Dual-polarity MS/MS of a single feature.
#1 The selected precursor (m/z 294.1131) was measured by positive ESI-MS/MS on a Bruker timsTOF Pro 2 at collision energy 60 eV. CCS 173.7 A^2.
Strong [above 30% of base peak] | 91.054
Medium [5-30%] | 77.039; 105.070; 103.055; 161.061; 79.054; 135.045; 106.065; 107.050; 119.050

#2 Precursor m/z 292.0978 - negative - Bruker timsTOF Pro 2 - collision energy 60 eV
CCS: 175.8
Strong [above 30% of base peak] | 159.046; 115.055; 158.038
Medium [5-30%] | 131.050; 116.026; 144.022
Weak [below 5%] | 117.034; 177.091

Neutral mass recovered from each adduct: 293.1058 from 294.1131 as [M+H]+, 293.1051 from 292.0978 as [M-H]-.
{"formula": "C18H15NO3", "fragments": "from the [M+H]+ precursor, 161.061 C10H9O2+, 103.055 C8H7+, 91.054 C7H7+, 79.054 C6H7+, 77.039 C6H5+", "smiles": "Cc1ccc(NC(=O)c2cc(=O)c3cc(C)ccc3o2)cc1"}
